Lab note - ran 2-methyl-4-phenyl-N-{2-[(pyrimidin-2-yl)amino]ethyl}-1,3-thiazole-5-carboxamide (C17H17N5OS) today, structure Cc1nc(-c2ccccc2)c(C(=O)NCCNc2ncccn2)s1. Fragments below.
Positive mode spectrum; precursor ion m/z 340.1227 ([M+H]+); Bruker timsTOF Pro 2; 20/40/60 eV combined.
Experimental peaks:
LARGE: 133.011; 202.033 [C11H8NOS+]; 340.123 [C17H18N5OS+]
MEDIUM: 89.039; 122.072 [C6H8N3+]; 135.009; 174.038 [C10H8NS+]; 204.030; 245.075 [C13H13N2OS+]
SMALL: 161.006; 165.078 [C7H9N4O+]; 176.053 [C10H10NS+]; 201.048 [C11H9N2S+]; 322.112 [C17H16N5S+]
